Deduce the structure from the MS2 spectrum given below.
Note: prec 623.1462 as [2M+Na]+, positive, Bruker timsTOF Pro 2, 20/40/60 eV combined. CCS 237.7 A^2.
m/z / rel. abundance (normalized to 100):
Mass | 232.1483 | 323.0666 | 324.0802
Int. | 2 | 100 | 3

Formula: C12H16N2O5S. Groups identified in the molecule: carboxylic acid; methoxy; sulfonamide; pyridine. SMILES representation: COc1cncc(S(=O)(=O)N(CCC(=O)O)C2CC2)c1.
